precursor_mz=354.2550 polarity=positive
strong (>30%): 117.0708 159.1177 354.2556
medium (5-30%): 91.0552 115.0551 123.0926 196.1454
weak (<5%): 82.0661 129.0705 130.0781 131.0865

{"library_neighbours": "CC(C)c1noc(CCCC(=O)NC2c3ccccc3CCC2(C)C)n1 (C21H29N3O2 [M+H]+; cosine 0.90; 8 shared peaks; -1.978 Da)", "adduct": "[M+H]+", "neutral_mass": "353.2467", "formula": "C22H31N3O", "fragments": "196.1454 C10H18N3O+; 159.1177 C12H15+; 131.0865 C10H11+; 123.0926 C7H11N2+; 117.0708 C9H9+; 115.0551 C9H7+; 91.0552 C7H7+", "name": "N-(2,2-dimethyl-1,2,3,4-tetrahydronaphthalen-1-yl)-2-methyl-3-(1,3,5-trimethyl-1H-pyrazol-4-yl)propanamide", "smiles": "Cc1nn(C)c(C)c1CC(C)C(=O)NC1c2ccccc2CCC1(C)C", "instrument": "Bruker timsTOF Pro 2", "collision_energy": "stepped 20/40/60 eV", "ccs": "183.0"}
